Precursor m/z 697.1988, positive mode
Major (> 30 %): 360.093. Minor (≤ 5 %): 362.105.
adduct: [2M+Na]+
formula: C16H14F3N3O2
instrument: Bruker timsTOF Pro 2
collision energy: stepped 20/40/60 eV
ccs: 237.6
